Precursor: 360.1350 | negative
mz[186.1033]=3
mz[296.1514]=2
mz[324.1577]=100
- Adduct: [M+Cl]-
- What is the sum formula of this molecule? C16H19N7O
- Top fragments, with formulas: 324.1577 C16H18N7O-, 186.1033 C11H12N3-
- DBE: 11
- Tentative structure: O=C(CCCn1cnnn1)N1CCCC1c1nc2ccccc2[nH]1
- Instrument: Orbitrap ID-X
- Energy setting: NCE 15
